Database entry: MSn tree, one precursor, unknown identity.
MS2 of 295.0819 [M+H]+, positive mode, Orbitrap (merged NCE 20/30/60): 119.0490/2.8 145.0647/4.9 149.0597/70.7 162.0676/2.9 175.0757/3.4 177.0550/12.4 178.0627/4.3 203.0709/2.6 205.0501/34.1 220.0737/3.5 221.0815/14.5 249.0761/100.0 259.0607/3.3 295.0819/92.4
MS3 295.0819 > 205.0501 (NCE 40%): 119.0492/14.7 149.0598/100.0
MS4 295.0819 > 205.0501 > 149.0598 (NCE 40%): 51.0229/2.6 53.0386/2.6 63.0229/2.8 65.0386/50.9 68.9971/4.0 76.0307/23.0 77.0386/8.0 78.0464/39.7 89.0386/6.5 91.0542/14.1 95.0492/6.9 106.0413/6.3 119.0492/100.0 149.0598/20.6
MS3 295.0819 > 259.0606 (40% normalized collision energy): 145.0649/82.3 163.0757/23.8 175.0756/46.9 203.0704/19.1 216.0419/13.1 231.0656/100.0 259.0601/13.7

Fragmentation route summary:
C14H15O7+ -(C3H6O3)-> C11H9O4+ -(C2O2)-> C9H9O2+
C14H15O7+ -(H4O2)-> C14H11O5+
Formula	C14H14O7
Smiles	COc1cc(OC)c2c(=O)oc(CC(O)C(=O)O)cc2c1
